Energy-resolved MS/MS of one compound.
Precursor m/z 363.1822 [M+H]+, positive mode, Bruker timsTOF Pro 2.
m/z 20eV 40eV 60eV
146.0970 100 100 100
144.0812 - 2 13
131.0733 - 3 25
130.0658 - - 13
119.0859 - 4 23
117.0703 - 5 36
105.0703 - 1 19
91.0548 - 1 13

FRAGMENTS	146.0970 C10H12N+; 144.0812 C10H10N+; 131.0733 C9H9N+; 130.0658 C9H8N+; 119.0859 C9H11+; 117.0703 C9H9+; 105.0703 C8H9+; 91.0548 C7H7+
FORMULA	C21H22N4O2
NAME	N-benzyl-2-{5-[(1,2,3,4-tetrahydroisoquinolin-2-yl)methyl]-1,2,4-oxadiazol-3-yl}acetamide
SMILES	O=C(Cc1noc(CN2CCc3ccccc3C2)n1)NCc1ccccc1
